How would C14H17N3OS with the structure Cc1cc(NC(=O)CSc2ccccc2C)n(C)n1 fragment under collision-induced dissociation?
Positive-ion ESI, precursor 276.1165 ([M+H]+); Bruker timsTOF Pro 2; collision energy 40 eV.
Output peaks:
mz,intensity,formula
152.082,9,C7H10N3O+
138.067,22,C6H8N3O+
137.043,11,C8H9S+
124.088,15,C6H10N3+
112.088,100,C5H10N3+
111.056,2,
110.072,84,C5H8N3+
109.078,3,
97.064,14,
95.061,19,C5H7N2+
83.061,5,C4H7N2+
